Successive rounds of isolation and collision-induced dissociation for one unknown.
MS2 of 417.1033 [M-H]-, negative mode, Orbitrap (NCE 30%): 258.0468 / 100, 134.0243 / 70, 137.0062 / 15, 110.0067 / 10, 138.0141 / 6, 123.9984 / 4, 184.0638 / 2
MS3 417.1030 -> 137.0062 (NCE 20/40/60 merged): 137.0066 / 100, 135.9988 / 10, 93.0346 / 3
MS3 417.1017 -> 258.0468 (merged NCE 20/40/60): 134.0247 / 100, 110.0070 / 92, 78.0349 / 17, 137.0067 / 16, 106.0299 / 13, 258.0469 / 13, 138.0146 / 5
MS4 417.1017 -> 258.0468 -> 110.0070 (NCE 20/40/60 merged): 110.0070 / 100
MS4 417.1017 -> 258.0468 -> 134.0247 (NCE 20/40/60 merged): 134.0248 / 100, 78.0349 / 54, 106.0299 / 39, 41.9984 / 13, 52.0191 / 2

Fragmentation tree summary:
C22H17N4O3S- -(C15H12N4O2)-> C7H5OS-
C22H17N4O3S- -(C9H7N2O)-> C13H10N2O2S- -(C8H6NO2)-> C5H4NS-
C22H17N4O3S- -(C9H7N2O)-> C13H10N2O2S- -(C6H6NS)-> C7H4NO2-
{"formula": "C22H18N4O3S", "smiles": "O=C(CSc1ccncc1)Nc1ccc(OCc2nnc(-c3ccccc3)o2)cc1", "name": "N-{4-[(5-PHENYL-1,3,4-OXADIAZOL-2-YL)METHOXY]PHENYL}-2-(PYRIDIN-4-YLSULFANYL)ACETAMIDE"}
